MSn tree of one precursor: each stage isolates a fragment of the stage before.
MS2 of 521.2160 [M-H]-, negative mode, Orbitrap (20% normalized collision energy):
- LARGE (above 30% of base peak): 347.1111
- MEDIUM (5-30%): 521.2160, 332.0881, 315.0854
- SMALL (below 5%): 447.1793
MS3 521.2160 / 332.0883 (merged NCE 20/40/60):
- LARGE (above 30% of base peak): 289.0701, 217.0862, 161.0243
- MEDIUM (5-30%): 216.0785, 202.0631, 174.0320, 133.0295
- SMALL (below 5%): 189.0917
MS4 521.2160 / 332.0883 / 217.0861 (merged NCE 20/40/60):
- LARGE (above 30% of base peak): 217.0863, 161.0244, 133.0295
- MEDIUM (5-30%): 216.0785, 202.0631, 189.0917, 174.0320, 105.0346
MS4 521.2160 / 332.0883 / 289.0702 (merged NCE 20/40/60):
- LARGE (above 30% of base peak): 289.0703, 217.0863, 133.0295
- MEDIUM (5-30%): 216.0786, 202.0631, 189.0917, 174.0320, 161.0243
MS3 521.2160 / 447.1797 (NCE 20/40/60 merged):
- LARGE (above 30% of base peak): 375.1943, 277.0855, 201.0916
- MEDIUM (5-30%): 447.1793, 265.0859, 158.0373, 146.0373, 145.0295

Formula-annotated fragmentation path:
C30H33O8-, minus C13H17O gives C17H16O7-, minus C4H3O4 gives C13H13O3-
C30H33O8-, minus C13H17O gives C17H16O7-, minus C2H3O gives C15H13O6-
C30H33O8-, minus C3H6O2 gives C27H27O6-
FORMULA	C30H34O8
CLASS	Benzenoids > Phenols > Benzenediols
SMILES	COC(=O)C1(Cc2ccc(O)c(CC=C(C)C)c2)OC(=O)C(OC)=C1c1cc(O)c(O)c(CC=C(C)C)c1
